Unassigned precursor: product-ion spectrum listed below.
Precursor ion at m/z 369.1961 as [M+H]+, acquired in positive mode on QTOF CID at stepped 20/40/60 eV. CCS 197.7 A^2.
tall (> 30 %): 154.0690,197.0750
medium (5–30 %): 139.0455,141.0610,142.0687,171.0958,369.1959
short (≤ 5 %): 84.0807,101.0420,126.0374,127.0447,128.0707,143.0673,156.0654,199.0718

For [M+H]+ the neutral molecule weighs 369.1961 - 1.0073 = 368.1888.
Against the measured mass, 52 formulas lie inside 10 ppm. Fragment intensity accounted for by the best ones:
C17H28N4O3S +1.7 ppm, 95%
C15H30F2N4S2 +2.2 ppm, 46%
C11H29N8O2PS +4.5 ppm, 95%
C10H25FN10O2S +5.9 ppm, 95%
Candidate C17H28N4O3S preferred (+1.7 ppm, RDBE 6); candidates such as C11H29N8O2PS achieve the same coverage only with more heteroatom kinds.
Given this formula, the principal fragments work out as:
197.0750 C9H13N2OS+, loss of C8H16N2O2
171.0958 C8H15N2S+, loss of C9H14N2O3
154.0690 C8H12NS+, loss of C9H17N3O3
142.0687 C7H12NS+, loss of C10H17N3O3
141.0610 C7H11NS+, loss of C10H18N3O3
139.0455 C7H9NS+, loss of C10H20N3O3
Pieces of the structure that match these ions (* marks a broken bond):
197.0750 *C(=O)NCCc1nc(CC)c(C)s1
171.0958 *NCCc1nc(CC)c(C)s1
154.0690 *CCc1nc(CC)c(C)s1
142.0687 *Cc1nc(CC)c(C)s1
Note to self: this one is CCOC(=O)N1CCC(NC(=O)NCCc2nc(CC)c(C)s2)CC1, C17H28N4O3S.
